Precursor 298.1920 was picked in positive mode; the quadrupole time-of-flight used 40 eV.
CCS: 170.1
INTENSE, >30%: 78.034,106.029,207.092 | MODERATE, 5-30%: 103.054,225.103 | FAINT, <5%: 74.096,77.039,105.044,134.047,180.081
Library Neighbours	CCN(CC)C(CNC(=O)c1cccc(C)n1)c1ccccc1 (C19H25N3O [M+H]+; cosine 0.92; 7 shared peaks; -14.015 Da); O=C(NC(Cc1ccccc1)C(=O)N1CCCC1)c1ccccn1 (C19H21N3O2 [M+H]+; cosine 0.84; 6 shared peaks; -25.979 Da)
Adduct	[M+H]+
Neutral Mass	297.1841
Formula	C18H23N3O
Fragments	207.092 C14H11N2+; 106.029 C6H4NO+; 78.034 C5H4N+
Smiles	c1cccnc1C(=O)NCC(c1ccccc1)N(CC)CC
